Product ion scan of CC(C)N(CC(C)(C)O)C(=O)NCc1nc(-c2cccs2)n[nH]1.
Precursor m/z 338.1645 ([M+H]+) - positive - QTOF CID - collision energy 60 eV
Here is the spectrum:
# Low, up to 5%
70.066 [C4H8N+] / 152.028 [C6H6N3S+]
# Mid, 5 to 30%
72.082 [C4H10N+] / 98.061 [C5H8NO+] / 109.011 / 114.128 [C7H16N+] / 136.022
# High, over 30%
110.006 / 164.028 [C7H6N3S+]
Collision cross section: 183.6
